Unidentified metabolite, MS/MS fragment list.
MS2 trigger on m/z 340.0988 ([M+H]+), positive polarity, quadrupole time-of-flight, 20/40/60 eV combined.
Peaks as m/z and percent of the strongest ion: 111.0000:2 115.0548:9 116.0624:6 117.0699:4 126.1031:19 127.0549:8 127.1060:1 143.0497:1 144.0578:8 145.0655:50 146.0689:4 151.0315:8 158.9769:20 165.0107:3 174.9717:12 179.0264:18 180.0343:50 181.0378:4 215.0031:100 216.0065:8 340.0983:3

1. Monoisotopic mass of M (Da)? 339.0905
2. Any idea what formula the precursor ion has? C16H20Cl2N3O+
3. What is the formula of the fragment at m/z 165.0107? C9H6ClO+
4. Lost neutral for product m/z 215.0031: C6H11N3
5. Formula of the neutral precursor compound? C16H19Cl2N3O
6. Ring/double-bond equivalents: 8
7. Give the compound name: 8,9-dichloro-N-[1-(1H-pyrazol-1-yl)propan-2-yl]-2,3,4,5-tetrahydro-1-benzoxepin-5-amine
8. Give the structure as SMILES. C(C)(Cn1cccn1)NC1CCCOc2c1ccc(Cl)c2Cl
